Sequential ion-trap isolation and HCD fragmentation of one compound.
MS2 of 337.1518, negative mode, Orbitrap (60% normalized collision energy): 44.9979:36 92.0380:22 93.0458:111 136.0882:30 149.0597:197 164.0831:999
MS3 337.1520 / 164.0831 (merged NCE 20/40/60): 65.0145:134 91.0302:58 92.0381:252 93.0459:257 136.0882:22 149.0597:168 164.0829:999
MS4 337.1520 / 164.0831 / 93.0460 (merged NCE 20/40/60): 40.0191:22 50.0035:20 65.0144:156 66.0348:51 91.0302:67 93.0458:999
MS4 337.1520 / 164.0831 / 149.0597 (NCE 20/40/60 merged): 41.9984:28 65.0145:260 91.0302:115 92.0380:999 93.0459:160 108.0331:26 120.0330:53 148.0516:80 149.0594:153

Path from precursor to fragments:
C15H21N4O5-, minus C7H11NO4 gives C8H10N3O-, minus C3H5NO gives C5H5N2-
C15H21N4O5-, minus C7H11NO4 gives C8H10N3O-, minus CH3 gives C7H7N3O-
{"adduct": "[M+HCOO]-", "formula": "C14H20N4O3", "smiles": "CN(C)C(=O)c1cc(NC(=O)NC2(C)CCOC2)ccn1"}
